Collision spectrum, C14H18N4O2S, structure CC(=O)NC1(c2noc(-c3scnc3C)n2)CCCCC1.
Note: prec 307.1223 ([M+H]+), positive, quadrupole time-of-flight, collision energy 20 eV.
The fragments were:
98.0964	256	C6H12N+
126.0012	641
140.1074	143	C8H14NO+
168.0234	78	C6H6N3OS+
248.0857	999	C12H14N3OS+
250.0833	71
265.1120	99	C12H17N4OS+
307.1223	180	C14H19N4O2S+
